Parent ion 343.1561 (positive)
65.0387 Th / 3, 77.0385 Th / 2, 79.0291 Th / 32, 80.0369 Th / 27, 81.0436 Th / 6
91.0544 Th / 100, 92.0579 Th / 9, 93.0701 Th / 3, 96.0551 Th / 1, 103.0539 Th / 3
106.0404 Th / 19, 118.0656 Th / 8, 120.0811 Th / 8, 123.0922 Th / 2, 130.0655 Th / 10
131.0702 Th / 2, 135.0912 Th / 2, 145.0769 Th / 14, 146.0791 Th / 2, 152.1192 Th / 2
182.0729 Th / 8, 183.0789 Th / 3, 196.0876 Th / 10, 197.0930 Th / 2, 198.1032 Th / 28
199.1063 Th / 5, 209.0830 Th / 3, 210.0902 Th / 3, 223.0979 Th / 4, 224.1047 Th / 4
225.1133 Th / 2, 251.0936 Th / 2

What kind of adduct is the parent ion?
[M+H]+
Neutral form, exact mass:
342.1481
Molecular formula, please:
C21H18N4O
Main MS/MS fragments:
223.0979 C13H11N4+, 209.0830 C12H9N4+, 196.0876 C12H10N3+, 118.0656 C8H8N+, 91.0544 C7H7+
Assign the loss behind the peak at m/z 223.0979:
C8H8O
Any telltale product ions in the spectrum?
91.0544 = benzyl/tropylium
Structure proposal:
Cc1ccc(-c2nc3ncccn3c2NC(=O)Cc2ccccc2)cc1
Record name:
N-[2-(4-methylphenyl)imidazo[1,2-a]pyrimidin-3-yl]-2-phenylacetamide
Instrument:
Bruker timsTOF Pro 2
Energy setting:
60 eV
CCS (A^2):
180.0
